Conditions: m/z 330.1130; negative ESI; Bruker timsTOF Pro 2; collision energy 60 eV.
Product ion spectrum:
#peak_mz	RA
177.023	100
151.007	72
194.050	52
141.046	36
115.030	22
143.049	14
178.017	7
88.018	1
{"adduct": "[M-H]-", "formula": "C16H18ClN5O", "precursor_ion": "C16H17ClN5O-", "fragments": "194.050 C9H9ClN3-; 177.023 C9H6ClN2-; 151.007 C7H4ClN2-; 141.046 C9H5N2-; 115.030 C7H3N2-", "smiles": "Cc1n[nH]c(C)c1CC(=O)NC(C)c1nc2cc(Cl)ccc2[nH]1"}
